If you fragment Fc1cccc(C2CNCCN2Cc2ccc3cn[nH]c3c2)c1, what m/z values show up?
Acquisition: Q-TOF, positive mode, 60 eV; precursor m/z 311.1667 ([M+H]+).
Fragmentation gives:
peak_mz	77.0394	103.0544	104.0511	109.0457	131.0608	138.0732
relative abundance	26	10	13	2	100	3
Collision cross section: 175.0
